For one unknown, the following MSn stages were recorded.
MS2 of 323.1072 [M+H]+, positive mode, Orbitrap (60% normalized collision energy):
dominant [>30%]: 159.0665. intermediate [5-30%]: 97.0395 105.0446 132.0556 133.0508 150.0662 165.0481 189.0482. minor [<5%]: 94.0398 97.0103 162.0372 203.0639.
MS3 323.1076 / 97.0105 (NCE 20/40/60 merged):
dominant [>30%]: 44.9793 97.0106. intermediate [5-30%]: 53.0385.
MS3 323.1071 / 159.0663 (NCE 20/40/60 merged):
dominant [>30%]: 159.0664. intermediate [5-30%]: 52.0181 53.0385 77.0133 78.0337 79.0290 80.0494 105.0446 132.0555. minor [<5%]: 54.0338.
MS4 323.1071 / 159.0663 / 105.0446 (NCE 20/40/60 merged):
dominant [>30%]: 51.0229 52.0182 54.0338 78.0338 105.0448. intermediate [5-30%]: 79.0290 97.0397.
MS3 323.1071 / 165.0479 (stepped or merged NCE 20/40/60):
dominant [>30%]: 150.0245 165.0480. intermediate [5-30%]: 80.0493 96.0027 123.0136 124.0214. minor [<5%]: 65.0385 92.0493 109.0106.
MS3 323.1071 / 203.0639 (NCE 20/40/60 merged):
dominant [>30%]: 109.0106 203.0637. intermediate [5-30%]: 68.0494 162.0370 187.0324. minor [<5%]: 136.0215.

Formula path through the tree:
C16H15N6S+, minus C8H8N2S gives C8H7N4+, minus C2H2N2 gives C6H5N2+
C16H15N6S+, minus C8H6N4 gives C8H9N2S+
C16H15N6S+, minus C5H4N4 gives C11H11N2S+
Neutral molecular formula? C16H14N6S. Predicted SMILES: CN(c1nc2ccccc2s1)C1CN(c2nccnc2C#N)C1.
